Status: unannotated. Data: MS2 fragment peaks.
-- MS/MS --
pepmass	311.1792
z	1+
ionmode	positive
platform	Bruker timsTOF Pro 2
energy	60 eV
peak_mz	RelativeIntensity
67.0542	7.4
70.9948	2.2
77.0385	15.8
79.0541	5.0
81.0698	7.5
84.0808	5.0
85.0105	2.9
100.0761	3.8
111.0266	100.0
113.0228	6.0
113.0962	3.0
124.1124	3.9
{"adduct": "[M+H]+", "formula": "C16H26N2O2S", "smiles": "COC1CCN(CC(=O)NCc2sccc2C)CC1(C)C"}
